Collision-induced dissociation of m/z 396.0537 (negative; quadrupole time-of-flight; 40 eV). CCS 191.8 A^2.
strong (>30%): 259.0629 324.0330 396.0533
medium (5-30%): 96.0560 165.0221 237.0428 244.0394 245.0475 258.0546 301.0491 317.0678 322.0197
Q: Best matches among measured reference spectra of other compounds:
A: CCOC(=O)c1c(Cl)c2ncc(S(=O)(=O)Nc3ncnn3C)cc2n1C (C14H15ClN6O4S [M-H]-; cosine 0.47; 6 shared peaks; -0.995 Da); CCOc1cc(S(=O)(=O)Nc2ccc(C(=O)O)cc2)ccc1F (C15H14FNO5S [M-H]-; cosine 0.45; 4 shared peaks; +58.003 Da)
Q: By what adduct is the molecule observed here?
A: [M-H]-
Q: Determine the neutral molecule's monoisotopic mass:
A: 397.0612
Q: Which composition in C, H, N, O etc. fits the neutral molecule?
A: C15H16ClN5O4S
Q: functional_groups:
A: ester, sulfonamide, pyridine, pyrazole, aryl chloride
Q: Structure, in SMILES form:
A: CCOC(=O)c1c(Cl)c2ncc(S(=O)(=O)Nc3ccnn3C)cc2n1C
